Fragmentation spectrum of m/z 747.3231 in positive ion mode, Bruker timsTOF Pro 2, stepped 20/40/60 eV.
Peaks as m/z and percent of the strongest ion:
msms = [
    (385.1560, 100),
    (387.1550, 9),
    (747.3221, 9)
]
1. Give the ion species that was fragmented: [2M+Na]+
2. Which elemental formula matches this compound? C19H26N2O3S
